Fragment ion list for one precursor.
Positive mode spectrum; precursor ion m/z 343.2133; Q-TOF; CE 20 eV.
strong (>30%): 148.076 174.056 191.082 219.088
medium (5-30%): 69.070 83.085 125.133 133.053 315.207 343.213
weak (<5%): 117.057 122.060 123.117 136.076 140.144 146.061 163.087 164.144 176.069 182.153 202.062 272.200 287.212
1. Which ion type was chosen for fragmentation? [M+H]+
2. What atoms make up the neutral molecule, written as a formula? C19H26N4O2
3. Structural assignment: COc1ccc(-n2cc(C(=O)NC3CCC(C)(C)CC3C)nn2)cc1
